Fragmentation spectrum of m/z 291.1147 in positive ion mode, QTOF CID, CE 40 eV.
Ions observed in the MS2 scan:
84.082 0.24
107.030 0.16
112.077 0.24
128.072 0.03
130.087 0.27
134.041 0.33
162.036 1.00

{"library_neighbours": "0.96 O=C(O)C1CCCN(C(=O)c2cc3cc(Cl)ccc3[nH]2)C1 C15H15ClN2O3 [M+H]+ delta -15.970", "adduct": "[M+H]+", "formula": "C15H15FN2O3", "fragments": "162.036 C9H5FNO+, 134.041 C8H5FN+, 130.087 C6H12NO2+, 112.077 C6H10NO+, 84.082 C5H10N+", "diagnostic_ions": "84.082 = tetrahydropyridinium (piperidine type)", "smiles": "O=C(O)C1CCCN(C(=O)c2cc3c(F)cccc3[nH]2)C1"}
